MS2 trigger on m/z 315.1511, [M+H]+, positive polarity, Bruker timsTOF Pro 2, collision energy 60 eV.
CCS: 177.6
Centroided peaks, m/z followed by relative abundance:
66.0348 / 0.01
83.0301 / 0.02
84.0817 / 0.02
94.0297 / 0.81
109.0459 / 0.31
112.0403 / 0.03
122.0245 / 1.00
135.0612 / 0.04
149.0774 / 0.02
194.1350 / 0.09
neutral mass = 314.1431
diagnostic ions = 109.0459 = fluorobenzyl; 84.0817 = tetrahydropyridinium (piperidine type)
formula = C18H19FN2O2
rdbe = 10
smiles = O=C(c1ccc[nH]c1=O)N1CCC(Cc2ccc(F)cc2)CC1
